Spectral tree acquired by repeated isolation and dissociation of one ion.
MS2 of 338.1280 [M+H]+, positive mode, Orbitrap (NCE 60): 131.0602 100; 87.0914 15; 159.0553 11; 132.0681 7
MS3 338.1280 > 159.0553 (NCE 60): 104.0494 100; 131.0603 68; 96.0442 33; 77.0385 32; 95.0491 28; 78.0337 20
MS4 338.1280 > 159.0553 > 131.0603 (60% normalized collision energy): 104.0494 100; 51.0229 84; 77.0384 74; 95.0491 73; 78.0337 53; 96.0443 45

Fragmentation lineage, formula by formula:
C14H20N5O3S+ -(C5H13N3O2S)-> C9H7N2O+ -(CO)-> C8H7N2+
FORMULA: C14H19N5O3S
SMILES: S(=O)(=O)(NC)N1CCN(C(=O)Cc2c[nH]c3ncccc23)CC1
